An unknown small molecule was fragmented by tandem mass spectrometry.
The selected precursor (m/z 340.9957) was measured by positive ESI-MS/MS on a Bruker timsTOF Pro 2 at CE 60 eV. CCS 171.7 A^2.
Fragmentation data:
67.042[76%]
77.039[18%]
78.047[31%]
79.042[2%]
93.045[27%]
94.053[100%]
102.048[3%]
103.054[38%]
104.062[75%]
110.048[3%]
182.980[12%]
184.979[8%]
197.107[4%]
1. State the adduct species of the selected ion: [M+H]+
2. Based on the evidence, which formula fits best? C13H13BrN2O2S
3. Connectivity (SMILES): Cc1cc(S(=O)(=O)Nc2ccncc2)c(C)cc1Br
